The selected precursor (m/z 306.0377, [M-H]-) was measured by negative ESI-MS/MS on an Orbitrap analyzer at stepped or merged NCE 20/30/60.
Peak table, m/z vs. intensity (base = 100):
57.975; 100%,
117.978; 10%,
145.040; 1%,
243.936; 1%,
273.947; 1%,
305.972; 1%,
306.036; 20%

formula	C13H13N3O2S2
groups	thioether, benzene ring, pyrimidine
smiles	O=c1[nH]c2ccccc2c(=O)n1CCSC1=NCCS1
